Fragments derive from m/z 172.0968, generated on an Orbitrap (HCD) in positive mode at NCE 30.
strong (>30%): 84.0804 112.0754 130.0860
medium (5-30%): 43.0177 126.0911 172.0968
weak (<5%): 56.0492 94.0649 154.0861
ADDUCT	[M+H]+
NEUTRAL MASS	171.0895
FORMULA	C8H13NO3
FRAGMENTS	130.0860 C6H12NO2+, 112.0754 C6H10NO+, 84.0804 C5H10N+
RDBE	3
GROUPS	carboxylic acid, amide, piperidine
SMILES	CC(=O)N1CCC(C(=O)O)CC1
